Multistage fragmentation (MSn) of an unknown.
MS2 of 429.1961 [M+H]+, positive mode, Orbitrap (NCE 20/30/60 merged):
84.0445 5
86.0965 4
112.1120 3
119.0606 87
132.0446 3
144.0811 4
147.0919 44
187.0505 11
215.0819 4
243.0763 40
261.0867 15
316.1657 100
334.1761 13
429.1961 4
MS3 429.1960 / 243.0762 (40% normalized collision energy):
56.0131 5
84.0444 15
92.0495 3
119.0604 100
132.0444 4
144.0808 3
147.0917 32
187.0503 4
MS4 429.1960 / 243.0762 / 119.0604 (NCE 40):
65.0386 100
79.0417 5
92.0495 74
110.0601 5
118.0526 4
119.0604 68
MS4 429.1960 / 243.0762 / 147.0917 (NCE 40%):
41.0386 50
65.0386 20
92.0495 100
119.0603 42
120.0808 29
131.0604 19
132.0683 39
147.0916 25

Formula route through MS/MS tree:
C22H29N4O3S+, minus C9H18N2S gives C13H11N2O3+, minus C6H4O3 gives C7H7N2+
C22H29N4O3S+, minus C9H18N2S gives C13H11N2O3+, minus C4O3 gives C9H11N2+
formula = C22H28N4O3S
smiles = CCN(CC)CCCN1C(=O)C(O)=C(C(=O)c2sc(C)nc2C)C1c1ccncc1
